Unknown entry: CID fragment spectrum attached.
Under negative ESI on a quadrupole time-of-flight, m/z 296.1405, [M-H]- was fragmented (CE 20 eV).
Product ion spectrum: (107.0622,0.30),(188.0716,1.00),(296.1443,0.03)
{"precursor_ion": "C17H18N3O2-", "formula": "C17H19N3O2", "rdbe": "10", "smiles": "CCc1ccc2occ(C(=O)NC(C)(C)c3ncc[nH]3)c2c1", "name": "5-ethyl-N-[2-(1H-imidazol-2-yl)propan-2-yl]-1-benzofuran-3-carboxamide"}
